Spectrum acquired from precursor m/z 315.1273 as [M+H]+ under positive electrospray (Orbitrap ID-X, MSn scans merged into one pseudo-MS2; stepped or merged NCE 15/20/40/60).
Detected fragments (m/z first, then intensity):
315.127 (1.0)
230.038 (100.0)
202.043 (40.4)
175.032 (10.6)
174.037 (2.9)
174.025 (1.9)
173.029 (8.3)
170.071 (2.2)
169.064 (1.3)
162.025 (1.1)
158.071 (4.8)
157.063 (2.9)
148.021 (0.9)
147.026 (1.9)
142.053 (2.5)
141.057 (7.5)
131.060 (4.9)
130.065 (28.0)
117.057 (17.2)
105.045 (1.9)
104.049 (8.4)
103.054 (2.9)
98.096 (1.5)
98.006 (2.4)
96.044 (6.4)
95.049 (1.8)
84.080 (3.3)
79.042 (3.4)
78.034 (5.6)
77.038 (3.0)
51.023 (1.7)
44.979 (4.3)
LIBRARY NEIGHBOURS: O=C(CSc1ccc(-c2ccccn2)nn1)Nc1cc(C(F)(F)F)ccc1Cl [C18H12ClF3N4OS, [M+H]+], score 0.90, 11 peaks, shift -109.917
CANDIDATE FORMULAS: C12H23FO6S (+0.3 ppm), C16H18N4OS (-0.3 ppm), C14H20FN2O3P (+1.5 ppm), C11H13F3N8 (-4.8 ppm); 23 CHNOPSFCl formulas within 5 ppm
FORMULA: C16H18N4OS
FRAGMENTS: 230.038 C11H8N3OS+, 202.043 C10H8N3S+, 158.071 C9H8N3+, 96.044 C5H6NO+, 84.080 C5H10N+, 79.042 C5H5N+, 78.034 C5H4N+, 44.979 CHS+
DIAGNOSTIC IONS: 84.080 = tetrahydropyridinium (piperidine type)
SMILES: C(Sc1ccc(-c2ccccn2)nn1)C(=O)N1CCCCC1
